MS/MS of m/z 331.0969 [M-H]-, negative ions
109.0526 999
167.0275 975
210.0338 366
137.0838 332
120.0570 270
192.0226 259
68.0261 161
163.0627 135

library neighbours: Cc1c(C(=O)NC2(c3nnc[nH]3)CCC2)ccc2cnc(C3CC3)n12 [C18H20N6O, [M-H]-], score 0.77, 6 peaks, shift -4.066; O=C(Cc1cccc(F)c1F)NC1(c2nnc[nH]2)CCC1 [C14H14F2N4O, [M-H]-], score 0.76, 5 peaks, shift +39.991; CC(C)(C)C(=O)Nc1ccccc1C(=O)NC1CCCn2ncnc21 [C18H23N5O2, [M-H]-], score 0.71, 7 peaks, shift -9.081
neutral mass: 332.1040
formula: C16H17ClN4O2
fragments: 210.0338 C10H9ClNO2-; 167.0275 C9H8ClO-; 137.0838 C6H9N4-; 120.0570 C6H6N3-; 109.0526 C4H5N4-
groups: amide, benzene ring, aryl chloride
smiles: O=C(NC1(c2nnc[nH]2)CCC1)C1COc2ccc(Cl)cc2C1
instrument: Bruker timsTOF Pro 2
collision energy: 40 eV
ccs: 182.6
